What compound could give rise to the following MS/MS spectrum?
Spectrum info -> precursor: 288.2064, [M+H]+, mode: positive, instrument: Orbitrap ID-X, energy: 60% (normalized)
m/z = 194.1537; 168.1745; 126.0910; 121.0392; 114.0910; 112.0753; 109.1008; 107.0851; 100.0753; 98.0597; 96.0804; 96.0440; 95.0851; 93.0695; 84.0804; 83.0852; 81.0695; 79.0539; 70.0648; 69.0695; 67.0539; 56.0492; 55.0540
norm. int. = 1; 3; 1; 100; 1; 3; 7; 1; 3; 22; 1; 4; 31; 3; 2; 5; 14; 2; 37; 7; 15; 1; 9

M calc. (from [M+H]+): 288.2064 - 1.0073 = 287.1991 Da
The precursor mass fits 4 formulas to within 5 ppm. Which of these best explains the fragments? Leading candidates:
C7H23F2N9O -0.8 ppm, 1%
C17H25N3O -2.2 ppm, 100%
C12H25F4N3 +2.3 ppm, 0%
C10H22FN9 +3.1 ppm, 50%
The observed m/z 121.0392 matches C6H5N2O+, which is contained in C17H25N3O and absent from C10H22FN9.
Going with C17H25N3O here - most fragments fit it, -2.2 ppm off, RDBE 7.
Candidate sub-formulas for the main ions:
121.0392 C6H5N2O+, loss of C11H21N
98.0597 C5H8NO+, loss of C12H18N2
95.0851 C7H11+, loss of C10H15N3O
81.0695 C6H9+, loss of C11H17N3O
70.0648 C4H8N+, loss of C13H18N2O; pyrrolinium (proline/pyrrolidine immonium)
67.0539 C5H7+, loss of C12H19N3O
55.0540 C4H7+, loss of C13H19N3O
Annotation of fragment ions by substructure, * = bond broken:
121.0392 *C(=O)Nc1ccncc1
98.0597 *C(=O)N1CCCC1*
95.0851 *CC1CCCCC1
81.0695 *C1CCCCC1
Note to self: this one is O=C(Nc1ccncc1)N1CCCC1CC1CCCCC1, C17H25N3O.
